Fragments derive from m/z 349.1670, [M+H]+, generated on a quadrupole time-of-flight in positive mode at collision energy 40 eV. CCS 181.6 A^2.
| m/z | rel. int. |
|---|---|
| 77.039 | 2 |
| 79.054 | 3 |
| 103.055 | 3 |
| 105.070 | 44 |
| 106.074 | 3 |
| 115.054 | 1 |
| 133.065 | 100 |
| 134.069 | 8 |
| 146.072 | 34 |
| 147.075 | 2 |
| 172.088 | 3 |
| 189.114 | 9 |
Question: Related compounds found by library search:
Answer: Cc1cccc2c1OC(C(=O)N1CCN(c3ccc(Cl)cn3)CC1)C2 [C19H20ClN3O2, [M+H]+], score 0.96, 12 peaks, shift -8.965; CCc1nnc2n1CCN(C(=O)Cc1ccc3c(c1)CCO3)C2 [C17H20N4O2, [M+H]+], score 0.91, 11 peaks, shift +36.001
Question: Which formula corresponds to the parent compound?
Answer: C20H20N4O2
Question: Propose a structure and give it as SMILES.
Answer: N#Cc1ccnc(N2CCN(C(=O)C3CCOc4ccccc43)CC2)c1
Question: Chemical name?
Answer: 2-[4-(3,4-dihydro-2H-1-benzopyran-4-carbonyl)piperazin-1-yl]pyridine-4-carbonitrile
